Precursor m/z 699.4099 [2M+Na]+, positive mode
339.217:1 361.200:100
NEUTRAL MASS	338.2107
FORMULA	C20H26N4O
FRAGMENTS	361.200 C20H26N4NaO+
INSTRUMENT	Bruker timsTOF Pro 2
COLLISION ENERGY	20 eV
CCS	272.7
